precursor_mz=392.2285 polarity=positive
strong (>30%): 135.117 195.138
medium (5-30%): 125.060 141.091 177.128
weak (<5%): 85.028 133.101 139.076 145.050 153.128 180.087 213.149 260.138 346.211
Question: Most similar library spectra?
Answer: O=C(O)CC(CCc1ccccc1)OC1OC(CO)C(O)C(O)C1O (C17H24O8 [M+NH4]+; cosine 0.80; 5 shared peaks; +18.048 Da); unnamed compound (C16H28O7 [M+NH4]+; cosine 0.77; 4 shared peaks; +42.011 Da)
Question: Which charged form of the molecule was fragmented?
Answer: [M+NH4]+
Question: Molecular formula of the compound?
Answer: C18H30O8
Question: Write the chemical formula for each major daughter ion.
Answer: 195.138 C12H19O2+, 177.128 C12H17O+, 135.117 C10H15+
Question: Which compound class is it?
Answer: Lipids and lipid-like molecules > Fatty Acyls > Fatty acyl glycosides
Question: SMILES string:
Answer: CCC=CCC1C(CC(=O)O)CCC1OC1OC(CO)C(O)C(O)C1O
Question: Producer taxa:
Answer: Perilla frutescens
Question: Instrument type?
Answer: Orbitrap ID-X
Question: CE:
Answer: NCE 20
